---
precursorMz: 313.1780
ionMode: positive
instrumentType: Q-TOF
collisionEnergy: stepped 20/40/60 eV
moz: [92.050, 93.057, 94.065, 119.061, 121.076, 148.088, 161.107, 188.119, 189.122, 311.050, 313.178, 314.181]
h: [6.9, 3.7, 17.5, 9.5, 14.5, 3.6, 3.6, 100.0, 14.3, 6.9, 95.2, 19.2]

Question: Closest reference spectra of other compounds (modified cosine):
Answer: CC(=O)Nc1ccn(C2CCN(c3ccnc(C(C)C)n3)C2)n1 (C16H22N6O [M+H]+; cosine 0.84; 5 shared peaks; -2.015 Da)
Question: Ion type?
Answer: [M+H]+
Question: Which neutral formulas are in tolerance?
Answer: C13H21FN6O2 (-0.9 ppm), C16H20N6O (+2.8 ppm), C15H27F3OS (-8.8 ppm); 31 CHNOPSFCl formulas within 10 ppm
Question: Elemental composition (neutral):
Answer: C16H20N6O
Question: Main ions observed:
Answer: 188.119 C11H14N3+; 121.076 C7H9N2+; 119.061 C7H7N2+; 93.057 C6H7N+; 92.050 C6H6N+
Question: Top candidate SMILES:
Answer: CC(=O)Nc1ccn(C2CCN(c3ccnc(C4CC4)n3)C2)n1
